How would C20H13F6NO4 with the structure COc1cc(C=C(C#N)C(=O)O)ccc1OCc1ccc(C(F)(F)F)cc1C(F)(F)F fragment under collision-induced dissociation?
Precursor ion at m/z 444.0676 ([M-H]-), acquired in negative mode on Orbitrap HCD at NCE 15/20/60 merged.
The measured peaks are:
400.076|100 = C19H12F6NO2-
385.053|16
213.014|33 = C8H3F6-
193.008|10 = C8H2F5-
186.056|39 = C11H8NO2-
174.056|5 = C10H8NO2-
173.048|20 = C10H7NO2-
172.040|13 = C10H6NO2-
160.040|9 = C9H6NO2-
159.032|5 = C9H5NO2-
158.061|16 = C10H8NO-
144.045|31 = C9H6NO-
